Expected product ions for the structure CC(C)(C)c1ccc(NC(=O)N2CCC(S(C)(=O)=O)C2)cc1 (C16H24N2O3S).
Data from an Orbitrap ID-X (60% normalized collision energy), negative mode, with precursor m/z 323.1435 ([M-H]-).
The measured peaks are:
strong (>30%): 63.9618 [O2S-] 78.9852 [CH3O2S-]
medium (5-30%): 41.9980 [CNO-] 148.1123
